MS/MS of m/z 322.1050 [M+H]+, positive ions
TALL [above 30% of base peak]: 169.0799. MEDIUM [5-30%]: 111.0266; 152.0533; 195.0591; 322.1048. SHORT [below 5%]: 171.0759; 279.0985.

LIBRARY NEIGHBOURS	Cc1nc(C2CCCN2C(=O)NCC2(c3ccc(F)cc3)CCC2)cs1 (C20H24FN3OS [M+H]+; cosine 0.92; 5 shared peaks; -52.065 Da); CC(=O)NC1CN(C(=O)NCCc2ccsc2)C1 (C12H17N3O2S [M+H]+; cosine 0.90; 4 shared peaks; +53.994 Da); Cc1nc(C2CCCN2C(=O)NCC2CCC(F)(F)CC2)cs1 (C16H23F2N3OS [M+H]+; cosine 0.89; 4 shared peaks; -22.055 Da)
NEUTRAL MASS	321.0970
CANDIDATE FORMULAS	C15H19N3OS2 (+2.4 ppm), C20H16FNS (-3.2 ppm), C11H16F5NO4 (-6.9 ppm); 63 CHNOPSFCl formulas within 10 ppm
FORMULA	C15H19N3OS2
PRECURSOR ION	C15H20N3OS2+
FRAGMENTS	195.0591 C9H11N2OS+; 169.0799 C8H13N2S+; 152.0533 C8H10NS+; 111.0266 C6H7S+
GROUPS	urea, pyrrolidine, thiophene, thiazole
SMILES	Cc1nc(C2CCCN2C(=O)NCc2cscc2C)cs1
INSTRUMENT	Bruker timsTOF Pro 2
COLLISION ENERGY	20 eV
CCS	175.2
